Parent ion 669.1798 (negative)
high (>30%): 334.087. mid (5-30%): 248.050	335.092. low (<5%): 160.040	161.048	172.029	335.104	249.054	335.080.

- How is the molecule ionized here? [2M-H]-
- Formula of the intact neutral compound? C15H17N3O4S
- Determine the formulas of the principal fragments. 334.087 C15H16N3O4S-, 248.050 C11H10N3O2S-
- Any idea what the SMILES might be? CC(C)n1cnc(S(=O)(=O)N2CCc3c(C(=O)O)cccc32)c1
- Instrument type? Bruker timsTOF Pro 2
- Energy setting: 40 eV
- Collision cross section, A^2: 237.8
